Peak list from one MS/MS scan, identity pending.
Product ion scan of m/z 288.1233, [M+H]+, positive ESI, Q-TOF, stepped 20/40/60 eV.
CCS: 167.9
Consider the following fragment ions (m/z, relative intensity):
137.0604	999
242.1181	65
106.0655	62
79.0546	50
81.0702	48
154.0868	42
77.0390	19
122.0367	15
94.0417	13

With [M+H]+ as the ion type, we get M = 288.1233 - 1.0073 = 287.1160.
29 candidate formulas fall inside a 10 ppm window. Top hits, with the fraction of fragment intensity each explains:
C16H17NO4 +0.9 ppm, 100%
C9H17N7O2S -1.5 ppm, 100%
C11H18ClN5O2 +3.9 ppm, 100%
C10H18N5O3P +4.5 ppm, 100%
C9H14FN7O3 +6.3 ppm, 100%
Tie-break: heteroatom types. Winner C16H17NO4 (+0.9 ppm, RDBE 9); runner-up C9H17N7O2S needs more element kinds.
Candidate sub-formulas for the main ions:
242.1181 C15H16NO2+, loss of formic acid (or H2O + CO) (CH2O2)
137.0604 C8H9O2+, loss of C8H9NO2
106.0655 C7H8N+, loss of C9H10O4
81.0702 C6H9+, loss of C10H9NO4
79.0546 C6H7+, loss of C10H11NO4
Fragment-to-structure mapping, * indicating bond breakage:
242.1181 *C(NC(=O)c1cc(C)c(CC)o1)c1ccccc1
137.0604 *C(=O)c1cc(C)c(CC)o1
106.0655 *NC(*)c1ccccc1
79.0546 *c1ccccc1
In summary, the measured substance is CCc1oc(C(=O)NC(C(=O)O)c2ccccc2)cc1C, of composition C16H17NO4.
